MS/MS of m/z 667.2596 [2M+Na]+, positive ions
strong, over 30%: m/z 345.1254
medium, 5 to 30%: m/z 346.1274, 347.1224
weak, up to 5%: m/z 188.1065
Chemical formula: C16H22N2O3S. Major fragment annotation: 188.1065 C12H14NO+. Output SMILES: O=C(c1ccccc1)N1CCCC(S(=O)(=O)N2CCCC2)C1. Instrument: Bruker timsTOF Pro 2. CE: 60 eV. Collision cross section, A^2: 247.9.
